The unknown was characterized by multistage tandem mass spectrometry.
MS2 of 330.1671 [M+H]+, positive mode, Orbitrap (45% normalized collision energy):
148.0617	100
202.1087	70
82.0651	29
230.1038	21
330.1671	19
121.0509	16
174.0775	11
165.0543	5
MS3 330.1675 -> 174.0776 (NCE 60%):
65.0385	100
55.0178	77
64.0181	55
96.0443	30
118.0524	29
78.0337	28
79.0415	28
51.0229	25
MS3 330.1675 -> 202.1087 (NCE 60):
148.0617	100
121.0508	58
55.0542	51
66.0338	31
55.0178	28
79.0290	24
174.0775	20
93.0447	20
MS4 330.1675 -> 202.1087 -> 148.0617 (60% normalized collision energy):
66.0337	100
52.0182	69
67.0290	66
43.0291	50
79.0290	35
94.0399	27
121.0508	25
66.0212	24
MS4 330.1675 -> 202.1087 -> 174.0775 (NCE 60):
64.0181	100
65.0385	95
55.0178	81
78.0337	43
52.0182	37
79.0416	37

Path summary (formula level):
C15H20N7O2+ -(C7H12N2O2)-> C8H8N5+
C15H20N7O2+ -(C5H8N2O2)-> C10H12N5+ -(C4H6)-> C6H6N5+
C15H20N7O2+ -(C5H8N2O2)-> C10H12N5+ -(C2H4)-> C8H8N5+
{"formula": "C15H19N7O2", "smiles": "O=C1CN(C(=O)C2CCN(c3ccc4nncn4n3)CC2)CCN1"}
